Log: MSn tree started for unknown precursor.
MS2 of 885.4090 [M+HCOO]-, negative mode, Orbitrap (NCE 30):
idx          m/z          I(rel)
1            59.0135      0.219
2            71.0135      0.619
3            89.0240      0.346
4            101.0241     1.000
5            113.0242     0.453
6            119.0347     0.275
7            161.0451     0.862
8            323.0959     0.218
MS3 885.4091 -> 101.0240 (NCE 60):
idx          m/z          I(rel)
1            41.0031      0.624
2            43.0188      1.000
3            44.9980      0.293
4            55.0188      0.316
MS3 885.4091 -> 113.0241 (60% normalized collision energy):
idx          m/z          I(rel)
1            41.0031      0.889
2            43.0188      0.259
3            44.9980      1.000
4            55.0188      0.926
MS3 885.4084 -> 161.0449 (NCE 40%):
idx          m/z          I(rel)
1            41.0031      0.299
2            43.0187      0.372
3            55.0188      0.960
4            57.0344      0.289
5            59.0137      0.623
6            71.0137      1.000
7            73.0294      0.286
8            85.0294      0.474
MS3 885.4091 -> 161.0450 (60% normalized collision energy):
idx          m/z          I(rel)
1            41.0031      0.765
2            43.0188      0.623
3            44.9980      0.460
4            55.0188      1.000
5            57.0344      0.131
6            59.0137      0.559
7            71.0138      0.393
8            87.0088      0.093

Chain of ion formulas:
C43H65O19- -(C39H60O16)-> C4H5O3-
C43H65O19- -(C38H60O16)-> C5H5O3-
C43H65O19- -(C37H56O14)-> C6H9O5-
C43H65O19- -(C37H56O14)-> C6H9O5-
Formula: C42H64O17
Class: Organooxygen compounds / Carbohydrates and carbohydrate conjugates
Np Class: Terpenoids / Steroids
Smiles: COC1CC(OC2CCC3(C)C(CCC45CCC(C6=CC(=O)OC6)C(C)(CCC43)C5=O)C2)OC(C)C1OC1OC(COC2OC(CO)C(O)C(O)C2O)C(O)C(O)C1O
Main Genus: Nerium
